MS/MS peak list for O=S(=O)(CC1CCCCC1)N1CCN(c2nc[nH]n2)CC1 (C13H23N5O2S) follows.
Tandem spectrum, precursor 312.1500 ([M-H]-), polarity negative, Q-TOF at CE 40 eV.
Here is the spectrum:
S [over 30%]: 109.052 [C4H5N4-], 152.094 [C6H10N5-], 176.075 [C7H14NO2S-]
M [5 to 30%]: 79.981 [H2NO2S-], 108.044
W [up to 5%]: 78.973 [HNO2S-], 83.036 [C2H3N4-], 123.067 [C5H7N4-], 135.067 [C6H7N4-], 202.090 [C9H16NO2S-], 312.149 [C13H22N5O2S-]
Collision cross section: 248.2
